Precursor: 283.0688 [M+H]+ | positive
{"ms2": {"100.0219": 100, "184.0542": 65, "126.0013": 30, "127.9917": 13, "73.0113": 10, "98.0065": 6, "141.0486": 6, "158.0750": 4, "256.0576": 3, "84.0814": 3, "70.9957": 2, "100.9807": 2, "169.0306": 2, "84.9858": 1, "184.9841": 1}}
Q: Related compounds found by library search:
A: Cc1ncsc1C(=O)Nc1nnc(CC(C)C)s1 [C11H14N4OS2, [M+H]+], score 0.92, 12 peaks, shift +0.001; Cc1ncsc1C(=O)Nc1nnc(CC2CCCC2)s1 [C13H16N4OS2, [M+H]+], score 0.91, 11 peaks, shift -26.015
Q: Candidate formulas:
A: C11H14N4OS2 (+2.2 ppm), C15H13ClF2O (-2.7 ppm), C7H15Cl2F3N4 (-3.8 ppm), C11H8F6N2 (+8.4 ppm); 45 CHNOPSFCl formulas within 10 ppm
Q: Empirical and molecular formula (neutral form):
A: C11H14N4OS2
Q: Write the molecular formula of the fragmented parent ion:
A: C11H15N4OS2+
Q: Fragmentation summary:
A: 184.0542 C7H10N3OS+, 127.9917 C3H2N3OS+, 126.0013 C5H4NOS+, 100.0219 C4H6NS+, 98.0065 C4H4NS+
Q: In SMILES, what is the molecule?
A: Cc1ncsc1C(=O)Nc1nnc(C(C)(C)C)s1
Q: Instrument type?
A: Bruker timsTOF Pro 2
Q: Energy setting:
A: 40 eV
Q: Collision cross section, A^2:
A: 168.3
